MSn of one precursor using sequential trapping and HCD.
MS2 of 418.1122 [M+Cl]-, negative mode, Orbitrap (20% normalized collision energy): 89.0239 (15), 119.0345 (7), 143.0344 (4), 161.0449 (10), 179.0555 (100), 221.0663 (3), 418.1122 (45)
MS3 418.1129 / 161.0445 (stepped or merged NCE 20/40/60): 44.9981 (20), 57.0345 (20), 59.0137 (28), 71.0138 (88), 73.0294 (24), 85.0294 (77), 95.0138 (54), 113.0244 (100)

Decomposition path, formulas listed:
C14H25ClNO11-, minus C8H16ClNO6 gives C6H9O5-
Q: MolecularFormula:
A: C14H25NO11
Q: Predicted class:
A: Organic oxygen compounds / Organooxygen compounds
Q: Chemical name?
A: N-acetyllactosamine
Q: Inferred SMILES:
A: OC1C(CO)OC(OC2C(CO)OC(O)C(NC(C)=O)C2O)C(O)C1O
